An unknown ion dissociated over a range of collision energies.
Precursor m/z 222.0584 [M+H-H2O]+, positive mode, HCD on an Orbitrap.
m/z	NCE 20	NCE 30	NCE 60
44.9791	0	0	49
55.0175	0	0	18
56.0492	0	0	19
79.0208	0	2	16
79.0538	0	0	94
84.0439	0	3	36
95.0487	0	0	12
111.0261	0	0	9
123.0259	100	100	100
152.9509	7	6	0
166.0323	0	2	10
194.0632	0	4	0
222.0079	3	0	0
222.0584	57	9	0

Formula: C11H13NO3S
Smiles: O=C(O)CCC(=O)N1CCc2sccc2C1
Name: 4-oxo-4-{4H,5H,6H,7H-thieno[3,2-c]pyridin-5-yl}butanoic acid
